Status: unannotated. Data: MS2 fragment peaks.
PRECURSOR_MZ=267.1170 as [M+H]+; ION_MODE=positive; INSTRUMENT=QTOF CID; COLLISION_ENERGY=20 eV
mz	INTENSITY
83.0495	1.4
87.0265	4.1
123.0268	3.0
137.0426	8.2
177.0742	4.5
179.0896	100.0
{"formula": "C13H18N2O2S", "smiles": "Cc1ccc(SC(C(=O)NC(N)=O)C(C)C)cc1", "name": "{3-methyl-2-[(4-methylphenyl)sulfanyl]butanoyl}urea"}
